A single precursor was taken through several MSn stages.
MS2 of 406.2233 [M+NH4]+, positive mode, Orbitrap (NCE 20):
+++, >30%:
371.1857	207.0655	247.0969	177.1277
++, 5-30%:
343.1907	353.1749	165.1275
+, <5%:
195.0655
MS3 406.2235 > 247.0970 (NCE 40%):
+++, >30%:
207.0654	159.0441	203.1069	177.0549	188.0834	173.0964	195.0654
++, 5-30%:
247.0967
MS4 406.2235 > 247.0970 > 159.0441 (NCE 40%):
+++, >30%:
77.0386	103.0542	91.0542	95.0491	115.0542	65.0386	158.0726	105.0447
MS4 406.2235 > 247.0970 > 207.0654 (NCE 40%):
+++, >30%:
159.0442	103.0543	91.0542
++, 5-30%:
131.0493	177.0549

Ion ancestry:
C22H32NO6+ -(C8H17NO2)-> C14H15O4+ -(C4H8O2)-> C10H7O2+
C22H32NO6+ -(C8H17NO2)-> C14H15O4+ -(C3H4)-> C11H11O4+
Formula	C22H28O6
Class	Prenol lipids / Terpene lactones
Smiles	COc1c(C)c2c(c(O)c1CC=C(C)CCC=C(C)CCC(=O)O)C(=O)OC2
Name	Mycophenolic acid IV
